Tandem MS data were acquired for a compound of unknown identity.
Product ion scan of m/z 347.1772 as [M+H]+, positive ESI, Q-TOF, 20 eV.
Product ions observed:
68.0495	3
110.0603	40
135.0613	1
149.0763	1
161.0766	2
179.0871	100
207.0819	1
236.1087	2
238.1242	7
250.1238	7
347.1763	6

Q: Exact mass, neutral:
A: 346.1693
Q: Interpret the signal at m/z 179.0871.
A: C11H12FO+
Q: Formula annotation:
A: C19H23FN2O3
Q: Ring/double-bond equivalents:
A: 9
Q: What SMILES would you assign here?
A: Cc1noc(C)c1CN(C)C(=O)C1(c2cccc(F)c2)CCOCC1
